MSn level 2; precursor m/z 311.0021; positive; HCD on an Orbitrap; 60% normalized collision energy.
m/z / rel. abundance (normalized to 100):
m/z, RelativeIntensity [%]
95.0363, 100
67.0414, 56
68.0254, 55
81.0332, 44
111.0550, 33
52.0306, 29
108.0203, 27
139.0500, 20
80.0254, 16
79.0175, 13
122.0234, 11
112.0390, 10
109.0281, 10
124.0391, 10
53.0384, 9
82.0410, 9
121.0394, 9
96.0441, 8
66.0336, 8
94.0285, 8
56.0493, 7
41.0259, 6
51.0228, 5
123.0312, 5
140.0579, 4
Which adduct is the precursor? [M+H]+
Which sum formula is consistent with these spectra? C12H11BrN2O3
Major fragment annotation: 139.0500 C6H7N2O2+, 111.0550 C5H7N2O+, 108.0203 C6H4O2+, 95.0363 C5H5NO+, 81.0332 C5H5O+, 68.0254 C4H4O+, 67.0414 C4H5N+, 52.0306 C4H4+
What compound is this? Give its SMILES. NNC(=O)c1ccc(COc2ccccc2Br)o1
